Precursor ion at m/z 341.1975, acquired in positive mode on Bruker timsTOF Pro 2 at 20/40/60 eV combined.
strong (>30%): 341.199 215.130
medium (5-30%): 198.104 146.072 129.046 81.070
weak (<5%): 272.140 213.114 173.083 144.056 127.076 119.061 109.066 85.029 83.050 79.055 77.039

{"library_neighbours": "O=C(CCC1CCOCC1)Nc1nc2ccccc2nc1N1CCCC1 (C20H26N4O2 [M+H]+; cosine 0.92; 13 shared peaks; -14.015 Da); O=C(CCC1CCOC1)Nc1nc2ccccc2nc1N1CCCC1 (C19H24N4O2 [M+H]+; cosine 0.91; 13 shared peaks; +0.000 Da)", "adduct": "[M+H]+", "formula": "C19H24N4O2", "smiles": "O=C(CC1CCCOC1)Nc1nc2ccccc2nc1N1CCCC1"}
